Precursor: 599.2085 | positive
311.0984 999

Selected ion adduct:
[2M+Na]+
Elemental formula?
C13H15F3N2O2
RDBE:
6
MS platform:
Bruker timsTOF Pro 2
Collision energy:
20 eV
CCS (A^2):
229.3
